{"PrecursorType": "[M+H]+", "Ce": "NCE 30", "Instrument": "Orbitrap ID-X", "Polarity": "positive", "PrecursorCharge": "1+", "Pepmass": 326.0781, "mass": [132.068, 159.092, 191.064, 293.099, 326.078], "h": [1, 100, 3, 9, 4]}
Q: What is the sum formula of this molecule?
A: C17H15N3S2
Q: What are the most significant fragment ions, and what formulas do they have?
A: 191.064 C10H11N2S+; 159.092 C10H11N2+
Q: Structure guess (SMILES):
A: c12ccccc1sc(SCc1nc3ccccc3n1CC)n2
